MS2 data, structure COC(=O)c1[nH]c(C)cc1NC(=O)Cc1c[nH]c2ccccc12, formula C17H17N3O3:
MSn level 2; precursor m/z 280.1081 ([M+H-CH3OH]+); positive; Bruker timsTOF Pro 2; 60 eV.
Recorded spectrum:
big peaks	130.066 [C9H8N+] 103.054 77.039 [C6H5+]
mid-size peaks	105.034 128.050 [C9H6N+] 95.060 [C5H7N2+]
small peaks	233.096 [C15H11N3+] 117.057 [C8H7N+]
